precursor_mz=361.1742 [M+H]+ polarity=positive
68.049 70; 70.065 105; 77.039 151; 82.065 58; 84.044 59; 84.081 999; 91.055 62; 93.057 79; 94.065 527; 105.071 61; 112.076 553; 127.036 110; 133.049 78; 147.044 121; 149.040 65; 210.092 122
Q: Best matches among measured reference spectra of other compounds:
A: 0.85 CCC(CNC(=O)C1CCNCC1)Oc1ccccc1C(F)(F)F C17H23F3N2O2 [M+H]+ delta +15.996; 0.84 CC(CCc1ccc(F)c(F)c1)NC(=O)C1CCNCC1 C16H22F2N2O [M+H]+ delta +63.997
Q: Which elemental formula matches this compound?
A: C17H23F3N2O3
Q: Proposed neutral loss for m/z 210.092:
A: C6H11F2NO
Q: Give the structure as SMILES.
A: CN(CC(O)COc1ccccc1C(F)(F)F)C(=O)C1CCNCC1
Q: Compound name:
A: N-{2-hydroxy-3-[2-(trifluoromethyl)phenoxy]propyl}-N-methylpiperidine-4-carboxamide
Q: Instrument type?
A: Bruker timsTOF Pro 2
Q: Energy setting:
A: 60 eV
Q: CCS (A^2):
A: 179.8
